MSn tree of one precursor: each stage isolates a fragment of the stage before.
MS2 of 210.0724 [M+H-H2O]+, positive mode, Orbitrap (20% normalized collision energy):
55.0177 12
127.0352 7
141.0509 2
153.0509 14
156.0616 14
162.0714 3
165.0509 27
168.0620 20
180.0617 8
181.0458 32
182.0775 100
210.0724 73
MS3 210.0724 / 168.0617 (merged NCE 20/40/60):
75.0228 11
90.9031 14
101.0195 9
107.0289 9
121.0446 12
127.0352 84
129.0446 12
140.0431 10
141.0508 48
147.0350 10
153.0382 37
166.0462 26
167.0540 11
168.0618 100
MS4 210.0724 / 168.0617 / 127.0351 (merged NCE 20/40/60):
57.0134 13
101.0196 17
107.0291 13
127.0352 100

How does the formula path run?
C11H10F2NO+, minus C2H2O gives C9H8F2N+, minus C2H3N gives C7H5F2+
1. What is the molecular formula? C11H11F2NO2
2. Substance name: (3S,4R)-4-(2,4-DIFLUOROPHENYL)PYRROLIDINE-3-CARBOXYLIC ACID
3. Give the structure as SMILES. O=C(O)C1CNCC1c1ccc(F)cc1F
